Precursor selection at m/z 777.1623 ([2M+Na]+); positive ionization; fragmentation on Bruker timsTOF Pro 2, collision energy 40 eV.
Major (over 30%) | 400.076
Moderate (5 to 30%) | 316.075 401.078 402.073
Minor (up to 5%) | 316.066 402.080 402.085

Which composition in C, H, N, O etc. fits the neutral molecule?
C17H19N3O3S2
Assign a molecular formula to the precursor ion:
C34H38N6NaO6S4+
Top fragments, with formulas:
400.076 C17H19N3NaO3S2+
Structure, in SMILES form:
s1cccc1C1C(C(=O)OC)=C(C)Nc2nc(SCCC)[nH]c(=O)c21
Name:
methyl 7-methyl-4-oxo-2-(propylsulfanyl)-5-(thiophen-2-yl)-3H,4H,5H,8H-pyrido[2,3-d]pyrimidine-6-carboxylate
